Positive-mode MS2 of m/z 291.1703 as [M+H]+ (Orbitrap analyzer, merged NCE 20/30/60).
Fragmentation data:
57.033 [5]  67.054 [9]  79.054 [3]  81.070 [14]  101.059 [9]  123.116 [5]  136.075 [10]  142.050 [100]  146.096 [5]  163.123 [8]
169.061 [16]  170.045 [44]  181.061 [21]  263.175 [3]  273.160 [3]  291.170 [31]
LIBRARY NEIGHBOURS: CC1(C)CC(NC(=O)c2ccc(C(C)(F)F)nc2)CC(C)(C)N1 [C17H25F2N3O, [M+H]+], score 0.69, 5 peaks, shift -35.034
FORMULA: C16H22N2O3
FRAGMENTS: 181.061 C8H9N2O3+; 169.061 C7H9N2O3+; 146.096 C10H12N+; 136.075 C8H10NO+; 123.116 C9H15+; 81.070 C6H9+; 67.054 C5H7+
RDBE: 7
SMILES: COc1c[nH]c(C(=O)NC2CC2C2CCCCC2)cc1=O
